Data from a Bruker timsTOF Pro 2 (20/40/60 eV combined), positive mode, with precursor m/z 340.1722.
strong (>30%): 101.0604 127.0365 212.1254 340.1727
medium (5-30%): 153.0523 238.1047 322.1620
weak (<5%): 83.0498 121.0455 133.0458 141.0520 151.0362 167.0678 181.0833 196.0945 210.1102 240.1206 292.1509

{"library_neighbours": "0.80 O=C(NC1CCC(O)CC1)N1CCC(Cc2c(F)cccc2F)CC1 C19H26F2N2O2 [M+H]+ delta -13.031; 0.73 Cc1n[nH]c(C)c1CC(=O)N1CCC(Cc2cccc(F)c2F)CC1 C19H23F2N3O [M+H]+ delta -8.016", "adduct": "[M+H]+", "candidate_formulas": "C18H23F2NO3 (+1.0 ppm), C15H28Cl2FN3 (+1.5 ppm), C21H25NOS (-2.2 ppm), C10H22FN7O5 (-5.1 ppm), C12H26ClN5O4 (-7.1 ppm); 35 CHNOPSFCl formulas within 10 ppm", "formula": "C18H23F2NO3", "precursor_ion": "C18H24F2NO3+", "smiles": "O=C(N1CCC(Cc2cc(F)ccc2F)CC1)C1(CO)CCCO1"}
